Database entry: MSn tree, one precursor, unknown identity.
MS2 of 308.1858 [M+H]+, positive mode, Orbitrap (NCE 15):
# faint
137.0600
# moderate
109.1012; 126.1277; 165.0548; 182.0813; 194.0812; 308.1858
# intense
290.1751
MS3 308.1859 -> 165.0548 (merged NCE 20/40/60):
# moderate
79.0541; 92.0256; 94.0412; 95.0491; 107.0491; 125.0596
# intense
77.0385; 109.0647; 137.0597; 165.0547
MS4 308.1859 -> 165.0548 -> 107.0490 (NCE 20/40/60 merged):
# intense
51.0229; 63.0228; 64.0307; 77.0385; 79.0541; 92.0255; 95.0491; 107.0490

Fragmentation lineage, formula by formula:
C17H26NO4+ -(C8H17NO)-> C9H9O3+ -(C2H2O2)-> C7H7O+
1. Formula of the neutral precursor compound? C17H25NO4
2. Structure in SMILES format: COc1cccc(OCC(=O)NCC(O)C2CCCCC2)c1
